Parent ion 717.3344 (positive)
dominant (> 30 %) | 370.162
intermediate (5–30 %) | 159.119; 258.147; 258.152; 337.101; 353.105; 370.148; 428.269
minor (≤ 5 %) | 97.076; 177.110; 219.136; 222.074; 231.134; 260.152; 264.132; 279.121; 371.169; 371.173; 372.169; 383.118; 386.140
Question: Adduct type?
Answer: [2M+Na]+
Question: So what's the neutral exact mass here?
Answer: 347.1733
Question: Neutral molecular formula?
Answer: C19H25NO5
Question: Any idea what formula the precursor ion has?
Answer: C38H50N2NaO10+
Question: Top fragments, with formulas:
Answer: 370.162 C19H25NNaO5+; 258.147 C14H21NNaO2+; 159.119 C12H15+
Question: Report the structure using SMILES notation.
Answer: COc1ccc(C)cc1C1(CNC(=O)C2CC2C(=O)O)CCOCC1
Question: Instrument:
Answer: Bruker timsTOF Pro 2
Question: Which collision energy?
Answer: 60 eV
Question: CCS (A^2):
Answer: 262.7
